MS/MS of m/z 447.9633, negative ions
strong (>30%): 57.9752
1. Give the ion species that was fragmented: [M-H]-
2. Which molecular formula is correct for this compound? C16H11ClF3N3OS3
3. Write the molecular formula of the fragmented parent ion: C16H10ClF3N3OS3-
4. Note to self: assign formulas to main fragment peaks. 57.9752 CNS-
5. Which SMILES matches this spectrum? S=C1NC(=O)C(=Cc2c(C(F)(F)F)nn(C)c2SCc2ccc(Cl)cc2)S1
6. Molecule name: ADAMTS-5 inhibitor
7. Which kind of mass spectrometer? Orbitrap ID-X
8. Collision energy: 30% (normalized)
